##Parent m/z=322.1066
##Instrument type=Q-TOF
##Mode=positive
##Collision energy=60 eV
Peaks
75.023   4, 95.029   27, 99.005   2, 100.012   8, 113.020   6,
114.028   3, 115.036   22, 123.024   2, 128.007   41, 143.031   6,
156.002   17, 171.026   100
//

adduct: [M+H]+
formula: C14H15F4NO3
smiles: COc1cc(F)c(C(=O)N2CCC(O)(C(F)F)CC2)c(F)c1
name: 1-(2,6-difluoro-4-methoxybenzoyl)-4-(difluoromethyl)piperidin-4-ol
